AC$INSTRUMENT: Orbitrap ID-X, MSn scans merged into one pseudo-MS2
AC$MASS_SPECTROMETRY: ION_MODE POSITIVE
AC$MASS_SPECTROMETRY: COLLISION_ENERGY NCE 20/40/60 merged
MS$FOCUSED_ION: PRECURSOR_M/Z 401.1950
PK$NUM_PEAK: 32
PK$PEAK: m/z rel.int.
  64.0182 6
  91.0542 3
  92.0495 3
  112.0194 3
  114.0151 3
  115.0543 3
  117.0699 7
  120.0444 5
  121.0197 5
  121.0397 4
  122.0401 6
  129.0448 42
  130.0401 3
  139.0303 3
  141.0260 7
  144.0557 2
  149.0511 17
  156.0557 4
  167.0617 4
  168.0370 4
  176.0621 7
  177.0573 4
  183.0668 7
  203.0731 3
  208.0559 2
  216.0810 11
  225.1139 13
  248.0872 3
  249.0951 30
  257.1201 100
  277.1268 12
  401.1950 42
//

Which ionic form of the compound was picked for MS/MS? [M+H]+. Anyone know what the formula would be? C22H23F3N4. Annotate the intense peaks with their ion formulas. 257.1201 C14H14FN4+; 249.0951 C12H11F2N4+; 225.1139 C13H13N4+. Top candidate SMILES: C1(c2ccccc2)CCN(c2ccn3c(CC4CC4)nnc3c2C(F)(F)F)CC1.
